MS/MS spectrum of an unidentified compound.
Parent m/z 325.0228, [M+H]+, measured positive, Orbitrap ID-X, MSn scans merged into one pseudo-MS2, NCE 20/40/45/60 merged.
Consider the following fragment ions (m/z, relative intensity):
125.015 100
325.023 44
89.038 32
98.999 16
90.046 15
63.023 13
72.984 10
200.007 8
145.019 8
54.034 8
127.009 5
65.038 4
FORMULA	C14H13ClN2OS2
SMILES	Cn1c(SCc2ccccc2Cl)nc2c(c1=O)SCC2
